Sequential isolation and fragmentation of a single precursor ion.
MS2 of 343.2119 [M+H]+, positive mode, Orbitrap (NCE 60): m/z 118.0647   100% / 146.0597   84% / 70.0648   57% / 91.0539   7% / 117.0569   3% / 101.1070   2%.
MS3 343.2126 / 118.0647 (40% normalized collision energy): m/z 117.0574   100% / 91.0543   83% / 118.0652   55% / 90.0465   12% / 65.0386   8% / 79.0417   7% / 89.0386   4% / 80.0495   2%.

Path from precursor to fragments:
C19H27N4O2+, minus C11H19N3O2 gives C8H8N+
Question: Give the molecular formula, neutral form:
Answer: C19H26N4O2
Question: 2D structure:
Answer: n1ccc(C2CC2C(=O)N2CCCC2C(=O)N2CCN(C)CC2)cc1
Question: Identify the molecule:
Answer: rac-1-methyl-4-{1-[(1R,2R)-2-(pyridin-4-yl)cyclopropanecarbonyl]pyrrolidine-2-carbonyl}piperazine
